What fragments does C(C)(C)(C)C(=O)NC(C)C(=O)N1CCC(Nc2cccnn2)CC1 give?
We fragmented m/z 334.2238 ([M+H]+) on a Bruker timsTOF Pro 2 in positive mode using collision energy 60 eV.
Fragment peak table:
strong (>30%): 84.0813 [C5H10N+] 96.0561 [C4H6N3+]
medium (5-30%): 82.0655 [C5H8N+] 134.0719 [C7H8N3+] 162.1032 [C9H12N3+]
weak (<5%): 98.0720 108.0559 [C5H6N3+] 179.1300 [C9H15N4+]
